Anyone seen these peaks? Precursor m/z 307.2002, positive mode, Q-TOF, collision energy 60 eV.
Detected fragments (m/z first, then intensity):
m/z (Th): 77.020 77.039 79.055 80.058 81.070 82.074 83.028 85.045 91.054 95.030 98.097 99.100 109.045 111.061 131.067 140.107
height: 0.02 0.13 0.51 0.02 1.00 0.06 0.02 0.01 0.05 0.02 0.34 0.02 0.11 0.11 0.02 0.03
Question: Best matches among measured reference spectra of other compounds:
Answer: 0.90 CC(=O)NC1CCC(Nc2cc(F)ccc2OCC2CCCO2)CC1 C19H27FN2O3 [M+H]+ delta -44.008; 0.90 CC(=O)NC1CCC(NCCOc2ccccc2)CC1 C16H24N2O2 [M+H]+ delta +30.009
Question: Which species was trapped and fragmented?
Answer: [M+H]+
Question: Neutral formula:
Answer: C15H25F3N2O
Question: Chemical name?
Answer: N-(4-{[4-(trifluoromethyl)cyclohexyl]amino}cyclohexyl)acetamide
Question: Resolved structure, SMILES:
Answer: CC(=O)NC1CCC(NC2CCC(C(F)(F)F)CC2)CC1
